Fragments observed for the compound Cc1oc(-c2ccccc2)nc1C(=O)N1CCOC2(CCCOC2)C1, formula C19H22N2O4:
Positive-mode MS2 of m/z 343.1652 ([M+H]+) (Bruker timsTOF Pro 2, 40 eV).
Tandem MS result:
77.039;3
79.055;7
97.066;56
116.050;26
144.045;10
158.061;15
185.072;6
186.055;100
204.066;7
229.098;11
230.087;5
